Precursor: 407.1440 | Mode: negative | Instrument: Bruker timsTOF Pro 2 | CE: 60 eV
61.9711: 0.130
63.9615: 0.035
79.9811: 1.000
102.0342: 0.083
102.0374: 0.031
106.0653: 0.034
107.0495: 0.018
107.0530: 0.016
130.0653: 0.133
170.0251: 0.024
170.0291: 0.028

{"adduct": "[M-H]-", "formula": "C23H24N2O3S", "rdbe": "13", "groups": "amide, sulfonamide, benzene ring", "smiles": "Cc1ccc(C(NC(=O)c2cc(S(N)(=O)=O)ccc2C)c2ccccc2)cc1C"}
